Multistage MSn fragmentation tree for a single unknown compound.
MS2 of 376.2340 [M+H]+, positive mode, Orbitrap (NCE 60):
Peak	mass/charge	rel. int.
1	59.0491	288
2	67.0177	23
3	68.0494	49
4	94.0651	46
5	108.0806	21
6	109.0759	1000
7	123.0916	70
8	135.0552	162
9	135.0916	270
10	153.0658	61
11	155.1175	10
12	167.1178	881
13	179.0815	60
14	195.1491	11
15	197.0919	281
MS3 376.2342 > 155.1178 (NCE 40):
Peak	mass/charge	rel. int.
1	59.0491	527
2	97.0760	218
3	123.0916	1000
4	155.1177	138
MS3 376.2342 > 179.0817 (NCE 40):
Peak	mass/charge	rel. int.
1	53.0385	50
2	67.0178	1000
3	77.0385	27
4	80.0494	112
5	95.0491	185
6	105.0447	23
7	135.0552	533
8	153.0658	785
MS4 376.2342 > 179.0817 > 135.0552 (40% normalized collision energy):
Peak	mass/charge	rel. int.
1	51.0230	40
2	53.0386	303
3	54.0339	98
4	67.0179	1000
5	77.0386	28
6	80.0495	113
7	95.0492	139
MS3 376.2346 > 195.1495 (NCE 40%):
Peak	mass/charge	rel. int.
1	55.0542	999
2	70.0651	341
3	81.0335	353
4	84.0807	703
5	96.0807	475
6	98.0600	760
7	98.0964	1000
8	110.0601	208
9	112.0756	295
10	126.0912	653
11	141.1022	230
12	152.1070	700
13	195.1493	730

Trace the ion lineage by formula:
C19H30N5O3+ -(C11H15N3O2)-> C8H15N2O+
C19H30N5O3+ -(C10H19N3O)-> C9H11N2O2+ -(C2H4O)-> C7H7N2O+
FORMULA: C19H29N5O3
SMILES: n1[nH]c2c(c1C(=O)N(C)Cc1c(C)nn(CCOC)c1C)CC(C)OC2C
